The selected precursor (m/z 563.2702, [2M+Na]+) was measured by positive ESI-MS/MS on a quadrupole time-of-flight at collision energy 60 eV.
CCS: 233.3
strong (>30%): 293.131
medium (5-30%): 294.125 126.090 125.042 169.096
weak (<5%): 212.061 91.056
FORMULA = C13H22N2O2S
FRAGMENTS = 125.042 C7H9S+
SMILES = CCC(O)CCNC(=O)NC(C)c1ccc(C)s1
NAME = 3-(3-hydroxypentyl)-1-[1-(5-methylthiophen-2-yl)ethyl]urea
